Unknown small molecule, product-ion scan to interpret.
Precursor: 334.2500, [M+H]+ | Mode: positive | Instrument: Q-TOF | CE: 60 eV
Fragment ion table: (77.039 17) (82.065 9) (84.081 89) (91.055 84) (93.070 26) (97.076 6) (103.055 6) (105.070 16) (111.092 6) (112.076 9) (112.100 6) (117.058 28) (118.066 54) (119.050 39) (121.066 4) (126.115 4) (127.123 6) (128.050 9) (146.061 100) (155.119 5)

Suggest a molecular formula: C19H31N3O2. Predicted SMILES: CC(C)OCc1ccccc1CNC(=O)N1CCCC(N(C)C)C1. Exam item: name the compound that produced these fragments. 3-(dimethylamino)-N-({2-[(propan-2-yloxy)methyl]phenyl}methyl)piperidine-1-carboxamide.
